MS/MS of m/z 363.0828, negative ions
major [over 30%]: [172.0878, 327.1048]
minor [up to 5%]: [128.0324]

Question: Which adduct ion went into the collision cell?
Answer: [M+Cl]-
Question: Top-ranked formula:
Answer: C17H14F2N4O
Question: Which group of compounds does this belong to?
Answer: Organoheterocyclic compounds > Azoles > Pyrazoles
Question: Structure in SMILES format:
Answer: Cc1cc(NC(=O)Nc2ccc(F)c(F)c2)n(-c2ccccc2)n1
Question: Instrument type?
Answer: Orbitrap ID-X
Question: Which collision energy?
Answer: NCE 15
